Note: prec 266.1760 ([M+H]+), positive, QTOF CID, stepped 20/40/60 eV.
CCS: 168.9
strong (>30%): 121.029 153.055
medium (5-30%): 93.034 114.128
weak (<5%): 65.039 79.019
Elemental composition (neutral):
C15H23NO3
Functional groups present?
ester; methoxy; tertiary amine; furan
Candidate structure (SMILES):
COC(=O)c1cc(CN(C)C2CCCCC2)oc1C
Best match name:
methyl 5-{[cyclohexyl(methyl)amino]methyl}-2-methylfuran-3-carboxylate
